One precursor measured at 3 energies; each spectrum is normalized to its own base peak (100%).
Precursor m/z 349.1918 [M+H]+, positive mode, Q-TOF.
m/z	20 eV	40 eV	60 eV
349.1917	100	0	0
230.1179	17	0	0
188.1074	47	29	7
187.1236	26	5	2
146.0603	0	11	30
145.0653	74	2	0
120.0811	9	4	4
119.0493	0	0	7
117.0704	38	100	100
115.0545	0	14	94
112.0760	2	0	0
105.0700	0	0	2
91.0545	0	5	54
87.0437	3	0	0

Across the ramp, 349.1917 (C22H25N2O2+) is the base peak at the low end and 117.0704 (C9H9+) at the high end.
{"fragments": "230.1179 C14H16NO2+; 188.1074 C12H14NO+; 187.1236 C12H15N2+; 146.0603 C9H8NO+; 145.0653 C10H9O+; 117.0704 C9H9+; 115.0545 C9H7+; 91.0545 C7H7+", "formula": "C22H24N2O2", "smiles": "C1(C(=O)NCCCC(=O)N2Cc3ccccc3C2)(c2ccccc2)CC1"}
